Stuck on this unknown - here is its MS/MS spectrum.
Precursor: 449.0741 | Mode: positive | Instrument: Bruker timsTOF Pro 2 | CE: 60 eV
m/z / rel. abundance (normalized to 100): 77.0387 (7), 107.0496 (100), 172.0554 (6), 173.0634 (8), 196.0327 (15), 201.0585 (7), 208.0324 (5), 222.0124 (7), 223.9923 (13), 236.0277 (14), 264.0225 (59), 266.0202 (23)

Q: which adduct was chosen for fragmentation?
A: [M+H]+
Q: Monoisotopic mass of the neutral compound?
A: 448.0660
Q: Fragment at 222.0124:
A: C11H6ClFNO+
Q: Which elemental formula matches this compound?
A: C21H18ClFN2O4S
Q: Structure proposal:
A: CS(=O)(=O)c1ccc(CNC(=O)c2cn(C3CC3)c3cc(Cl)c(F)cc3c2=O)cc1
